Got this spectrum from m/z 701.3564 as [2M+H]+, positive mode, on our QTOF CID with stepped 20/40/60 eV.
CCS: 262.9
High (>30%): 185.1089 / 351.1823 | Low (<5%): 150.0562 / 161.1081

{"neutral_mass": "350.1743", "formula": "C20H22N4O2", "fragments": "351.1823 C20H23N4O2+, 185.1089 C12H13N2+", "smiles": "CCc1cc(C(=O)N2CCCC2c2nc3ccccc3n2C)cc(=O)[nH]1", "name": "6-ethyl-4-[2-(1-methyl-1H-1,3-benzodiazol-2-yl)pyrrolidine-1-carbonyl]-1,2-dihydropyridin-2-one"}
